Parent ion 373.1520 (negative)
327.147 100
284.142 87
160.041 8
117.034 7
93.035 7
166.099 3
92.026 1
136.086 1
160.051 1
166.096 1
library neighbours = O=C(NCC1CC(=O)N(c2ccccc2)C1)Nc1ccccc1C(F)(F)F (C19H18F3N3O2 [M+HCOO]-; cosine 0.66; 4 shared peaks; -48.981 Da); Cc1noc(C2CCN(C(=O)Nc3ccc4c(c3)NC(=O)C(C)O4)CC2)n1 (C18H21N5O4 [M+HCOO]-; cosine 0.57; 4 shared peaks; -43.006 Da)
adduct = [M+HCOO]-
neutral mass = 328.1535
formula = C17H20N4O3
precursor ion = C18H21N4O5-
fragments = 327.147 C17H19N4O3-; 284.142 C16H18N3O2-; 160.041 C9H6NO2-; 117.034 C8H5O-; 93.035 C6H5O-
rdbe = 10
name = 3-(2,3-dihydro-1-benzofuran-3-yl)-1-{1-[(oxolan-2-yl)methyl]-1H-pyrazol-4-yl}urea
smiles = O=C(Nc1cnn(CC2CCCO2)c1)NC1COc2ccccc21
instrument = Bruker timsTOF Pro 2
collision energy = stepped 20/40/60 eV
ccs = 195.9
